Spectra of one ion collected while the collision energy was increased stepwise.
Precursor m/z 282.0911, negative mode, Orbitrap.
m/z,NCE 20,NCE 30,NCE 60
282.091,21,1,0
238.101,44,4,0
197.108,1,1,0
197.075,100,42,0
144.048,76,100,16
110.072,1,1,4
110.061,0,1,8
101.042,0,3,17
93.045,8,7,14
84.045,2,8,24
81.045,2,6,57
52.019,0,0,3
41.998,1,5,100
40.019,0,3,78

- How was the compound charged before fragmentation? [M-H]-
- From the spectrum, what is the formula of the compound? C12H17N3O3S
- Deduced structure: O=C(O)c1cc(CCNC(=O)C2CCSCC2)[nH]n1
